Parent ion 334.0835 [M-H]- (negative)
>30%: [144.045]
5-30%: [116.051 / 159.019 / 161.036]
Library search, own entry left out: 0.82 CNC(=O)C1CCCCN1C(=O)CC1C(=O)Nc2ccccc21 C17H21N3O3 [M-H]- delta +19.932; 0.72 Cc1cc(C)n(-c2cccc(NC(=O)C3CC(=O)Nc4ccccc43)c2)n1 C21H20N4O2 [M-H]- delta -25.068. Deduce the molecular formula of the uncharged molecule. C18H13N3O4. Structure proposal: c12ccccc1cc(C(=O)Nc1ccc3c(c1)NC(=O)CO3)[nH]c2=O. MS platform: Bruker timsTOF Pro 2. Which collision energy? 60 eV. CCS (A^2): 180.6.
